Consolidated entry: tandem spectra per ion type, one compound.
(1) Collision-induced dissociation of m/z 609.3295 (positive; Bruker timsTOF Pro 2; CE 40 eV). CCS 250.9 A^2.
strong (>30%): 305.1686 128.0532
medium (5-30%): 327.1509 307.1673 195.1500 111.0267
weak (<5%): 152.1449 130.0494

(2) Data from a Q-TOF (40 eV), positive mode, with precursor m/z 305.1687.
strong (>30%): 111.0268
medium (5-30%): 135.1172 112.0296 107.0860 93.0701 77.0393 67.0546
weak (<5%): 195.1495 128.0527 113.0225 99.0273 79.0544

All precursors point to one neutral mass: 304.1611 from 609.3295 as [2M+H]+; 304.1614 from 305.1687 as [M+H]+.
Q: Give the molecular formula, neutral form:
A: C17H24N2OS
Q: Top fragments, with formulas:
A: from the [M+H]+ precursor, 135.1172 C10H15+; 111.0268 C6H7S+; 93.0701 C7H9+; 77.0393 C6H5+; 67.0546 C5H7+
Q: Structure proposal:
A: O=C(NCCc1cccs1)NC1CC2CC1C1CCCC21
